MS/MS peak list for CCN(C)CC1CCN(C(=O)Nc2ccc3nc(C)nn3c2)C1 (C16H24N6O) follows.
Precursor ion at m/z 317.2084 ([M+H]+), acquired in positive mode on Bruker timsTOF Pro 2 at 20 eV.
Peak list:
- high (>30%): 143.155 [C8H19N2+]	175.062 [C8H7N4O+]	317.210 [C16H25N6O+]
- mid (5-30%): 169.134 [C9H17N2O+]
